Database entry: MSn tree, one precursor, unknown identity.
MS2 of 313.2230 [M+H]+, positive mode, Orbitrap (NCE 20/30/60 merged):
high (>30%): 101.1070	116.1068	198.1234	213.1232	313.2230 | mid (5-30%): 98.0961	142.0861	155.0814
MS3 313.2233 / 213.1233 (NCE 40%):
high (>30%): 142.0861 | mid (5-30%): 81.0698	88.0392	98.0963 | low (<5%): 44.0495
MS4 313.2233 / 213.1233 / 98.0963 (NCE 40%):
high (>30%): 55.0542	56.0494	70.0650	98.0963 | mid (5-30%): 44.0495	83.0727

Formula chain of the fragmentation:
C15H29N4O3+, minus C5H12N2 gives C10H17N2O3+, minus C4H5NO3 gives C6H12N+
{"formula": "C15H28N4O3", "smiles": "CN1CCN(C(=O)CCNC(=O)N2CCCC(CO)C2)CC1"}
